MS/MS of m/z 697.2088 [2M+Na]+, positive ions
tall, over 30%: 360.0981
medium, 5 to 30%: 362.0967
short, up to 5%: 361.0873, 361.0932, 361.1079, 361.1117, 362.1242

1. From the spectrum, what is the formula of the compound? C15H19N3O4S
2. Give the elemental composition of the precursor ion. C30H38N6NaO8S2+
3. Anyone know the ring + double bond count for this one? 8
4. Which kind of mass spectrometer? Bruker timsTOF Pro 2
5. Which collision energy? 20/40/60 eV combined
6. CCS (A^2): 239.8
